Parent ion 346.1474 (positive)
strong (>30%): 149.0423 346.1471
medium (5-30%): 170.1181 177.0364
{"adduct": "[M+H]+", "neutral_mass": "345.1399", "candidate_formulas": "C19H23NO3S (+0.8 ppm), C12H29ClN3O2PS (-1.6 ppm), C14H26F3NOS2 (-1.9 ppm); 58 CHNOPSFCl formulas within 10 ppm", "formula": "C19H23NO3S", "fragments": "177.0364 C10H9OS+; 170.1181 C9H16NO2+; 149.0423 C9H9S+", "groups": "carboxylic acid, amide, thioether, benzene ring, piperidine", "smiles": "O=C(O)C1CCN(C(=O)C2CCSc3ccccc32)C2CCCC12", "instrument": "Bruker timsTOF Pro 2", "collision_energy": "20 eV", "ccs": "261.8"}
